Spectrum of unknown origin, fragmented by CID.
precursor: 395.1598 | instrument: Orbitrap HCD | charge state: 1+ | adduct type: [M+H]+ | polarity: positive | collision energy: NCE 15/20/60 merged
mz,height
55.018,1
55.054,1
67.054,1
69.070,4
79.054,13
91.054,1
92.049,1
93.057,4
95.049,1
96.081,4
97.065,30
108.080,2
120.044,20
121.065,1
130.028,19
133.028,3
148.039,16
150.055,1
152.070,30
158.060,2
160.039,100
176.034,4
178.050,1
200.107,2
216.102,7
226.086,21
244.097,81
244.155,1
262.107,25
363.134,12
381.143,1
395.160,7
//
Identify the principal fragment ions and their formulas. 244.097 C14H14NO3+, 226.086 C14H12NO2+, 160.039 C9H6NO2+, 152.070 C8H10NO2+, 148.039 C8H6NO2+, 130.028 C8H4NO+, 120.044 C7H6NO+, 97.065 C6H9O+. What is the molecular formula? C22H22N2O5. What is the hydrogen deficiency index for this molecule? 13. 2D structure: COC(=O)c1ccc(NC(=O)CCCCCN2C(=O)c3ccccc3C2=O)cc1.
